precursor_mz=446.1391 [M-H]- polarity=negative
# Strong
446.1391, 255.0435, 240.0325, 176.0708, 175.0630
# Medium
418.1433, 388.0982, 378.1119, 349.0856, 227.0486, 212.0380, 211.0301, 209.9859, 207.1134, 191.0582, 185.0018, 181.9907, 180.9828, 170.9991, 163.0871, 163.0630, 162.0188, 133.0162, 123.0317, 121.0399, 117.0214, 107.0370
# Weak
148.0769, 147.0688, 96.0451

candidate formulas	C21H25N3O6S (-0.1 ppm), C14H31ClN5O5PS (-1.9 ppm), C18H23F6NO5 (-3.7 ppm); 107 CHNOPSFCl formulas within 5 ppm
formula	C21H25N3O6S
fragments	255.0435 C10H11N2O4S-; 240.0325 C10H10NO4S-; 175.0630 C10H9NO2-
smiles	C1CC(C(=O)NCc2ccco2)CCN1S(=O)(=O)c1ccc2c(c1)NC(=O)C(CC)O2
name	1-[(2-ETHYL-3-OXO-3,4-DIHYDRO-2H-1,4-BENZOXAZIN-6-YL)SULFONYL]-N-[(FURAN-2-YL)METHYL]PIPERIDINE-4-CARBOXAMIDE
instrument	Orbitrap ID-X
collision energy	NCE 20/45/60 merged
